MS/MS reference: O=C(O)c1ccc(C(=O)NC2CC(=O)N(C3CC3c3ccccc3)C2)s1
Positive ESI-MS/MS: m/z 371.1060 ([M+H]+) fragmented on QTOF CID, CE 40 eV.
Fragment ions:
- strong (over 30%): 91.055 [C7H7+] 117.070 [C9H9+] 172.113 [C12H14N+] 200.108 [C13H14NO+]
- medium (5 to 30%): 96.045 [C5H6NO+] 105.070 [C8H9+] 115.055 [C9H7+] 141.002 [C6H5O2S+] 154.981 [C6H3O3S+] 155.086 [C12H11+] 168.012 [C7H6NO2S+] 196.007 [C8H6NO3S+]
- weak (up to 5%): 84.045 [C4H6NO+] 129.071 [C10H9+] 131.073 [C9H9N+] 134.096 [C9H12N+] 142.078 [C11H10+] 144.081 [C10H10N+] 157.088 [C11H11N+] 182.099
Collision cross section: 193.1
